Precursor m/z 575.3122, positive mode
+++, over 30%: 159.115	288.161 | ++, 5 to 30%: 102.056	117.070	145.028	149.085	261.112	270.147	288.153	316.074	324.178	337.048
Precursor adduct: [2M+H]+. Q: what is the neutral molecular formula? C17H21NO3. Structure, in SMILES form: C1CC(C(=O)NC2(C(=O)O)CC2)c2ccccc2C1(C)C. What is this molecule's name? 1-(4,4-dimethyl-1,2,3,4-tetrahydronaphthalene-1-amido)cyclopropane-1-carboxylic acid. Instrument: Bruker timsTOF Pro 2. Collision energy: 20/40/60 eV combined. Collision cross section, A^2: 238.8.
